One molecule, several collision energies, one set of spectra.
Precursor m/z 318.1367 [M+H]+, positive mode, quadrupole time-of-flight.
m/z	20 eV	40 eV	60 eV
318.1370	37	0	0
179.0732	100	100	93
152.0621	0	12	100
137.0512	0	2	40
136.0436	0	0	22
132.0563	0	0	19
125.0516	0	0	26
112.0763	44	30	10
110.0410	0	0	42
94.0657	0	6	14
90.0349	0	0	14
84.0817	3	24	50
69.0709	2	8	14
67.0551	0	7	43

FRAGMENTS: 179.0732 C8H8FN4+, 137.0512 C7H6FN2+, 136.0436 C7H5FN2+, 112.0763 C6H10NO+, 110.0410 C6H5FN+, 84.0817 C5H10N+, 69.0709 C5H9+, 67.0551 C5H7+
FORMULA: C15H16FN5O2
SMILES: [nH]1cnc(-c2ccc(NC(=O)C3CCCCC(=O)N3)c(F)c2)n1
